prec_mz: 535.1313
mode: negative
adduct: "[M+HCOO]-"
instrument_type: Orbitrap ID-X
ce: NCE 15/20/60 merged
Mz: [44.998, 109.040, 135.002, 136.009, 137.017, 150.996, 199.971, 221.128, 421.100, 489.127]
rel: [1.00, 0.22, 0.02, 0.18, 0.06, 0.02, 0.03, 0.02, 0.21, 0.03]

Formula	C22H26N4O5S2
Fragments	421.100 C18H21N4O4S2-, 137.017 C6H5N2S-, 136.009 C6H4N2S-, 109.040 C5H5N2O-
Smiles	Cc1ccc(CNC(=O)C2CCN(S(=O)(=O)c3cc(-c4noc(C5CC5)n4)sc3C)CC2)o1
